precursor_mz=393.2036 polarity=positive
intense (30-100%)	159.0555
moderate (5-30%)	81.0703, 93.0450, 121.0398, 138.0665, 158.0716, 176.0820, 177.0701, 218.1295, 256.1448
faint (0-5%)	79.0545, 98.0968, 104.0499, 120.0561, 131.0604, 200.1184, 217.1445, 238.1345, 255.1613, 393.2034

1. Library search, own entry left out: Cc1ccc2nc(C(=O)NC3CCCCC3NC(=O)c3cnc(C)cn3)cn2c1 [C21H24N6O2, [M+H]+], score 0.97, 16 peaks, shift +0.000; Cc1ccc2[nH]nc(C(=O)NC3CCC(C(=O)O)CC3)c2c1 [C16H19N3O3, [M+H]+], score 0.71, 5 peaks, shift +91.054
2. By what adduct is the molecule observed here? [M+H]+
3. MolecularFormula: C21H24N6O2
4. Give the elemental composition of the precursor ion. C21H25N6O2+
5. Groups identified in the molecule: amide, pyridine, imidazole
6. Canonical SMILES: Cc1ccn2cc(C(=O)NC3CCCCC3NC(=O)c3cnc(C)cn3)nc2c1
7. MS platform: Bruker timsTOF Pro 2
8. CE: 40 eV
9. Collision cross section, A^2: 200.7
